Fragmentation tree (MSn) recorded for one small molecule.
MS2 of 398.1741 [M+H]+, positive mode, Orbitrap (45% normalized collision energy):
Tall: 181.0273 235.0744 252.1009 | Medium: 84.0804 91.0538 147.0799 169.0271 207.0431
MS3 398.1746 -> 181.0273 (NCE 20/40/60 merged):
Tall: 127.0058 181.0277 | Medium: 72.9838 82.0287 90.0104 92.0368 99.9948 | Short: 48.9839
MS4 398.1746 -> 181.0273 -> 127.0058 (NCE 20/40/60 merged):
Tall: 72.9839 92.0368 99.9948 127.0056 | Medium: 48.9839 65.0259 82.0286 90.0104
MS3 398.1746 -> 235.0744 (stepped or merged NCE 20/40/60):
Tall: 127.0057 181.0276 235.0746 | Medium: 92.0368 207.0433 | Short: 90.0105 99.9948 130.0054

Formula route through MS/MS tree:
C21H25ClN5O+ -(C14H19NO)-> C7H6ClN4+ -(C2H2N2)-> C5H4ClN2+
C21H25ClN5O+ -(C10H13NO)-> C11H12ClN4+
{"formula": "C21H24ClN5O", "smiles": "O=C(CCCc1ccccc1)NC1CCN(c2nnc3ccc(Cl)cn23)CC1", "name": "N-(1-{6-CHLORO-[1,2,4]TRIAZOLO[4,3-A]PYRIDIN-3-YL}PIPERIDIN-4-YL)-4-PHENYLBUTANAMIDE"}
